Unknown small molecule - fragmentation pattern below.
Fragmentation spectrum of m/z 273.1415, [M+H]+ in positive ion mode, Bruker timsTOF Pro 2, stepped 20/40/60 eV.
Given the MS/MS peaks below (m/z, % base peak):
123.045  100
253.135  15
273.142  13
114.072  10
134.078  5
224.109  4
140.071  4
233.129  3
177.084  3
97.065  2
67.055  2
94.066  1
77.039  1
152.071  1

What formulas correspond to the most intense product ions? 253.135 C13H18FN2O2+, 123.045 C7H7O2+, 114.072 C6H9FN+. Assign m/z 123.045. C7H7O2+. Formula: C13H18F2N2O2. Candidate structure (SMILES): Cc1cc(C)c(C(=O)NCC2CCNCC2(F)F)o1. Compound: N-[(3,3-difluoropiperidin-4-yl)methyl]-3,5-dimethylfuran-2-carboxamide.
